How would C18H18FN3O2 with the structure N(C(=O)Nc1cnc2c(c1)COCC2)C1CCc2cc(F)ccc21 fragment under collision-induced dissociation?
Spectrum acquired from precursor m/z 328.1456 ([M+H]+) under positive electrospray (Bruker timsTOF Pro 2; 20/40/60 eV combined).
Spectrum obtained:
> 30 % | 147.056 177.067 [C9H9N2O2+] 328.146 [C18H19FN3O2+]
5–30 % | 121.077 135.061 [C9H8F+] 151.088
CCS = 181.8
